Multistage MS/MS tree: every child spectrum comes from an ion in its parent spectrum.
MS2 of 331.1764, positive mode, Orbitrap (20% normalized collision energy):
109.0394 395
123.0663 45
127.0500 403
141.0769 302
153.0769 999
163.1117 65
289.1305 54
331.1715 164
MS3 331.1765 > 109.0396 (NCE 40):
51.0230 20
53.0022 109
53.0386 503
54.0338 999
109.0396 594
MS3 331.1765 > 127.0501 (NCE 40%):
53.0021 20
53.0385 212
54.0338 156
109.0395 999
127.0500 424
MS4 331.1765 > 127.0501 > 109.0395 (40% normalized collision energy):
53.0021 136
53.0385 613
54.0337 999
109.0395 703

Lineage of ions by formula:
C17H23N4O3+ -(C12H18N2O2)-> C5H5N2O+
ADDUCT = [M+H]+
FORMULA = C17H22N4O3
NAME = N'-[(2-isopropyl-5-methylphenoxy)acetyl]-3-methyl-1H-pyrazole-5-carbohydrazide
SMILES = Cc1ccc(C(C)C)c(OCC(=O)NNC(=O)c2cc(C)[nH]n2)c1
